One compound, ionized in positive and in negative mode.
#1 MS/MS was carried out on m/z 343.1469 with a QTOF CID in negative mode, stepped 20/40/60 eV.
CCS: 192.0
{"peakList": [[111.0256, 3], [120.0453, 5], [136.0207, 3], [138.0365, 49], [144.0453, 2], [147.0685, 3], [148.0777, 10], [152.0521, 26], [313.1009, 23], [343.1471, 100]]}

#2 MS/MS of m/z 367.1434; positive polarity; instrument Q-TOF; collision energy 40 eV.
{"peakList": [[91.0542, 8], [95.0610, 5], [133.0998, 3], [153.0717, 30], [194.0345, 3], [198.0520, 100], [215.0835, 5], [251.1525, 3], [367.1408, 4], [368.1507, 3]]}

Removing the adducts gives 344.1542 from 343.1469 as [M-H]-, 344.1542 from 367.1434 as [M+Na]+.
Question: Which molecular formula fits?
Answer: C19H21FN2O3
Question: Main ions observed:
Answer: from the [M+Na]+ precursor, 198.0520 C10H9NNaO2+, 153.0717 C9H10FO+, 91.0542 C7H7+
Question: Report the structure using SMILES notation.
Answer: COc1ccc(C(C)NC(=O)c2cc3c([nH]c2=O)CCCC3)cc1F
